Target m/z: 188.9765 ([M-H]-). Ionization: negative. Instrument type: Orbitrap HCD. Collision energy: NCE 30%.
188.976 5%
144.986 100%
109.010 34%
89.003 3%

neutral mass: 189.9833
formula: C7H4ClFO3
fragments: 144.986 C6H3ClFO-, 109.010 C6H2FO-, 89.003 C6HO-
groups: carboxylic acid; phenol; benzene ring; aryl fluoride; aryl chloride
smiles: O=C(O)c1cc(F)cc(Cl)c1O
